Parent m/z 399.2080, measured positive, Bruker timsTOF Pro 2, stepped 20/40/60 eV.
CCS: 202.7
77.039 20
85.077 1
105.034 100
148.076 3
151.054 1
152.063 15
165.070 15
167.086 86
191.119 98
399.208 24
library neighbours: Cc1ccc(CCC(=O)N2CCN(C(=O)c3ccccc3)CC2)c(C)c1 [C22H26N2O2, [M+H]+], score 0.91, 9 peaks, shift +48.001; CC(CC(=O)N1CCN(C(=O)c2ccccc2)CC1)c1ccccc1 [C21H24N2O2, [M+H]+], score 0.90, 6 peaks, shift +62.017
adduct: [M+H]+
formula: C26H26N2O2
precursor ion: C26H27N2O2+
fragments: 191.119 C11H15N2O+, 167.086 C13H11+, 165.070 C13H9+, 148.076 C9H10NO+, 105.034 C7H5O+, 77.039 C6H5+
groups: amide, benzene ring, piperazine
smiles: O=C(CC(c1ccccc1)c1ccccc1)N1CCN(C(=O)c2ccccc2)CC1
name: 1-(4-benzoylpiperazin-1-yl)-3,3-diphenylpropan-1-one
